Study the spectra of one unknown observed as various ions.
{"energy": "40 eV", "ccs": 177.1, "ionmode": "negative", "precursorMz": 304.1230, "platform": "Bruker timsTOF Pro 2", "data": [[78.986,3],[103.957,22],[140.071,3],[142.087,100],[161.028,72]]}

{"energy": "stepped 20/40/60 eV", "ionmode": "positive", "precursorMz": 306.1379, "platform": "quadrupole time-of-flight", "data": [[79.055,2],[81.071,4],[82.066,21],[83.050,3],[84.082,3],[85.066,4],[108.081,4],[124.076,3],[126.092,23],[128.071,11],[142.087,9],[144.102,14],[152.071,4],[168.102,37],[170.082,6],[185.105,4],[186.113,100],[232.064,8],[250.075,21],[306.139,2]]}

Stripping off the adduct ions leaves 305.1303 from 304.1230 as [M-H]-; 305.1306 from 306.1379 as [M+H]+.
{"formula": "C13H23NO5S", "fragments": "from the [M+H]+ precursor, 250.075 C9H16NO5S+; 186.113 C9H16NO3+; 168.102 C9H14NO2+; 126.092 C7H12NO+; 82.066 C5H8N+", "smiles": "CC(C)(C)S(=O)(=O)CC(=O)N1CCC(CC(=O)O)CC1"}
